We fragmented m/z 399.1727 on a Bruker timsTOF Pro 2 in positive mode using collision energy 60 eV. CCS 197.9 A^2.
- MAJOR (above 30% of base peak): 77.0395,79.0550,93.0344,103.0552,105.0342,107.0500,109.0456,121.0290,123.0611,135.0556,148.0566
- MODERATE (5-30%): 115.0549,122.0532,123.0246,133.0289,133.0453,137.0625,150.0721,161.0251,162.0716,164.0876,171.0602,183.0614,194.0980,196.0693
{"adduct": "[M+H]+", "neutral_mass": "398.1642", "diagnostic_ions": "109.0456 = fluorobenzyl", "formula": "C22H23FN2O4", "rdbe": "12", "groups": "amide, benzene ring, morpholine, aryl fluoride", "smiles": "O=C(NC1CC1)c1cccc(OCC(=O)N2CCOC(c3ccc(F)cc3)C2)c1", "name": "N-cyclopropyl-3-{2-[2-(4-fluorophenyl)morpholin-4-yl]-2-oxoethoxy}benzamide"}
